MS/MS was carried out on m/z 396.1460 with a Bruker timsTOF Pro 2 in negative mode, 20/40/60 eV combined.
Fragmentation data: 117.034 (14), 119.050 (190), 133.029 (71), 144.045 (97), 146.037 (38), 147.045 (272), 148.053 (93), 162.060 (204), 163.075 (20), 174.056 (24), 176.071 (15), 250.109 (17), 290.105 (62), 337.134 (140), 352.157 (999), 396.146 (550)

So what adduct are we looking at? [M-H]-. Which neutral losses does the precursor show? CO2 (carbon dioxide) to 352.157. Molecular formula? C22H23NO6. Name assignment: 2-[2-(2,3-dihydro-1-benzofuran-2-carbonyl)-6,7-dimethoxy-1,2,3,4-tetrahydroisoquinolin-1-yl]acetic acid. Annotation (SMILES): COc1cc2c(cc1OC)C(CC(=O)O)N(C(=O)C1Cc3ccccc3O1)CC2.
